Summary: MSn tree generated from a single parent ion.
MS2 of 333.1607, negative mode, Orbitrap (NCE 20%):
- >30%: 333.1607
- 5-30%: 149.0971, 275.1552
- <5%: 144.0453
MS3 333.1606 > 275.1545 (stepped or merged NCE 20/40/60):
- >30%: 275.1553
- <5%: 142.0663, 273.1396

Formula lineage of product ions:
C21H21N2O2- -(C2H2O2)-> C19H19N2-
{"adduct": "[M-H]-", "formula": "C21H22N2O2", "smiles": "Cc1ccc(C(C)C)c(OCC(=O)Nc2cccc3ncccc23)c1"}
